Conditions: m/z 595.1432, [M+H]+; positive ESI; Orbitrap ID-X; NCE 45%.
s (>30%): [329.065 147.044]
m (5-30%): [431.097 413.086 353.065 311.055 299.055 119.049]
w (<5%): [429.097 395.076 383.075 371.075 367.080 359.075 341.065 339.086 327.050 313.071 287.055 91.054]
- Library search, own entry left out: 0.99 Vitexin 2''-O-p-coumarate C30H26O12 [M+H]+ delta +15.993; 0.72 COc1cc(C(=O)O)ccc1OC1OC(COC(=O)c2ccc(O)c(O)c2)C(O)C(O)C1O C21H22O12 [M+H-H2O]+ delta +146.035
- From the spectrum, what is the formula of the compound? C30H26O13
- Which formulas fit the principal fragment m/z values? 431.097 C21H19O10+, 413.086 C21H17O9+, 353.065 C19H13O7+, 329.065 C17H13O7+, 311.055 C17H11O6+, 299.055 C16H11O6+, 147.044 C9H7O2+, 119.049 C8H7O+
- Any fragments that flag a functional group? 147.044 = coumaroyl acylium, 91.054 = benzyl/tropylium
- From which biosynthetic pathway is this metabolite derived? Shikimates and Phenylpropanoids > Flavonoids
- Anyone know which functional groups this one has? ester, phenol, alcohol, benzene ring
- SMILES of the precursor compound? O=C(C=Cc1ccc(O)cc1)OC1C(c2c(O)cc(O)c3c(=O)cc(-c4ccc(O)c(O)c4)oc23)OC(CO)C(O)C1O
- Molecule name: Orientin-2''-O-p-trans-coumarate
- Known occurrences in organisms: Trigonella foenum-graecum
